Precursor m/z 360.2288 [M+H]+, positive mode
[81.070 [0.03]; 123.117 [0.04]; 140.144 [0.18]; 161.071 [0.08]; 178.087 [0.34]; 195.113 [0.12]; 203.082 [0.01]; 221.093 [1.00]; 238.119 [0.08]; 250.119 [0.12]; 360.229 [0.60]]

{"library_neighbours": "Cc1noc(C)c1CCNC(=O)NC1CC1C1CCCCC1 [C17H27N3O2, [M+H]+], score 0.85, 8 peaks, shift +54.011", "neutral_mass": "359.2209", "candidate_formulas": "C13H29N9OS (-0.2 ppm), C12H31ClFN7O2 (+1.0 ppm), C20H29N3O3 (+1.8 ppm), C17H30F5NO (-9.0 ppm), C16H25N9O (+9.2 ppm); 28 CHNOPSFCl formulas within 10 ppm", "formula": "C20H29N3O3", "precursor_ion": "C20H30N3O3+", "rdbe": "8", "smiles": "COCC(=O)Nc1cccc(CNC(=O)N2CC3CCCCCCC32)c1", "instrument": "Bruker timsTOF Pro 2", "collision_energy": "20 eV", "ccs": "190.0"}
